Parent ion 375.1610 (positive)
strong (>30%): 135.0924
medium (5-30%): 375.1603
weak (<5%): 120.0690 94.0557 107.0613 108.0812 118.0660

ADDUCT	[M+H]+
FORMULA	C17H22N6O2S
SMILES	Cc1nn(C)c2ncc(S(=O)(=O)N(C)Cc3cn4c(n3)CCCC4)cc12
INSTRUMENT	Bruker timsTOF Pro 2
COLLISION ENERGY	stepped 20/40/60 eV
CCS	195.3
